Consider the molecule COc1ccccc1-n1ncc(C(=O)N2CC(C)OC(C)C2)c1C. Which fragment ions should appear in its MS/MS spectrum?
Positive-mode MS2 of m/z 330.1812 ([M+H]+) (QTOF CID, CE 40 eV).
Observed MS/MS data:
strong (>30%): 200.0590 [C11H8N2O2+] 215.0820 [C12H11N2O2+]
medium (5-30%): 148.0766 172.0640 [C10H8N2O+]
weak (<5%): 84.0449 [C4H6NO+] 133.0532 183.0562 [C11H7N2O+] 330.1825 [C18H24N3O3+]
